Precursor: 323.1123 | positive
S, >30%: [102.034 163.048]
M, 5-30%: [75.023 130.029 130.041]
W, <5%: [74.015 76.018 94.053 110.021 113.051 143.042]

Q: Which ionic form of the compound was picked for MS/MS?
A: [M+H]+
Q: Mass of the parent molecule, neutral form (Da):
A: 322.1041
Q: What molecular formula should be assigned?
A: C15H13F3N4O
Q: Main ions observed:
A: 163.048 C6H6F3N2+; 130.029 C8H4NO+; 113.051 C5H6FN2+; 102.034 C7H4N+; 75.023 C6H3+
Q: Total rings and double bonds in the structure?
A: 10
Q: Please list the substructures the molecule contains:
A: amide, nitrile, benzene ring, imidazole, trifluoromethyl
Q: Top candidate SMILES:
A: CN(Cc1nccn1CC(F)(F)F)C(=O)c1cccc(C#N)c1
Q: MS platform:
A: Bruker timsTOF Pro 2
Q: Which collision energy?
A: 60 eV
Q: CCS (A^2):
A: 174.6
